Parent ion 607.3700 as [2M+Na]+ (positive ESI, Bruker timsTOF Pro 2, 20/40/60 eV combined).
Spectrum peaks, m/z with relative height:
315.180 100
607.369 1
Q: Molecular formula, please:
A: C15H24N4O2
Q: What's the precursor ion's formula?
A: C30H48N8NaO4+
Q: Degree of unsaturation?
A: 6
